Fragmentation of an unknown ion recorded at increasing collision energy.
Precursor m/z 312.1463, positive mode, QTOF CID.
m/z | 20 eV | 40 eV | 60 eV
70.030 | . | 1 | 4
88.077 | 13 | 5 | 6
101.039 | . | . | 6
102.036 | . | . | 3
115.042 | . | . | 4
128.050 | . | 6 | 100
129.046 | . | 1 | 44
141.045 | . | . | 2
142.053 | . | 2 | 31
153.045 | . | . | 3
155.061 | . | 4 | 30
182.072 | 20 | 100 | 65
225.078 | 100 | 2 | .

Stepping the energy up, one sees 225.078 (C12H9N4O+) lose its lead to 128.050 (C9H6N+).
What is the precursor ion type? [M+H]+
Which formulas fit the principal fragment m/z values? 225.078 C12H9N4O+; 182.072 C11H8N3+; 155.061 C10H7N2+; 142.053 C9H6N2+; 128.050 C9H6N+; 88.077 C4H10NO+
Which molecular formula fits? C16H17N5O2
Name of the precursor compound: N-{[4-(3-cyanophenyl)-1H-imidazol-2-yl]methyl}morpholine-4-carboxamide
Proposed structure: N#Cc1cccc(-c2c[nH]c(CNC(=O)N3CCOCC3)n2)c1
